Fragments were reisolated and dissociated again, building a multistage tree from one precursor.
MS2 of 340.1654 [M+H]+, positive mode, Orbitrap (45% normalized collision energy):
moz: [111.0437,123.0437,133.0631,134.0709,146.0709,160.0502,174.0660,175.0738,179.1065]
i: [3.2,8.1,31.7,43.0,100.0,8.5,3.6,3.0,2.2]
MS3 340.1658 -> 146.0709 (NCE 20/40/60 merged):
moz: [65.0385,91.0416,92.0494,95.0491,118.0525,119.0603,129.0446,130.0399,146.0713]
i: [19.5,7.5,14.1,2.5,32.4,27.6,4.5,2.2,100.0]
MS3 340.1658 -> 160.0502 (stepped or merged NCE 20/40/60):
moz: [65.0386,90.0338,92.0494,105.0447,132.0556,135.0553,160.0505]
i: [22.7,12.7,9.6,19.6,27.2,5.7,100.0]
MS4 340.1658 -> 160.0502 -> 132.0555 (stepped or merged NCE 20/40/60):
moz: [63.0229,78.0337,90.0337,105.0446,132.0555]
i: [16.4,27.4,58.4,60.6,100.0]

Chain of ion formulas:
C19H22N3O3+ -(C11H14O3)-> C8H8N3+
C19H22N3O3+ -(C11H16O2)-> C8H6N3O+ -(CO)-> C7H6N3+
FORMULA	C19H21N3O3
SMILES	O=C(COc1cccc(OCCCC)c1)Nc1nc2ccccc2[nH]1
